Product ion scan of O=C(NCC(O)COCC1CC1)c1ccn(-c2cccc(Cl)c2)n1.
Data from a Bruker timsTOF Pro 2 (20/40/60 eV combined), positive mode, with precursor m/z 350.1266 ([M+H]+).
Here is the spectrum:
mz = [74.060,114.034,115.042,141.046,142.053,170.048,204.032,205.017,234.043,278.069,296.080,332.115,350.127]
intensity = [3,3,3,4,23,2,3,100,2,35,30,3,13]
assignment = ["C3H8NO+","","","","C9H6N2+","","C10H7ClN3+","C10H6ClN2O+","C11H9ClN3O+","C13H13ClN3O2+","C13H15ClN3O3+","C17H19ClN3O2+","C17H21ClN3O3+"]
Collision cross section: 189.4
